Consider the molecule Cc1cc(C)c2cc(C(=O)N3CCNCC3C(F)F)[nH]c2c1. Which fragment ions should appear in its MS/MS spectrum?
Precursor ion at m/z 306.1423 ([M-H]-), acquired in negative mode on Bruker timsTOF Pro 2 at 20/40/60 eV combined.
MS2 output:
266.1299 999 C16H16N3O-
169.0772 220 C11H9N2-
211.0883 192 C13H11N2O-
144.0824 175 C10H10N-
286.1350 102 C16H17FN3O-
95.0615 73 C5H7N2-
143.0735 60 C10H9N-
212.1207 51
168.0696 48 C11H8N2-
239.1197 26 C15H15N2O-
187.0868 22 C11H11N2O-
Ion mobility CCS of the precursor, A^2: 173.2
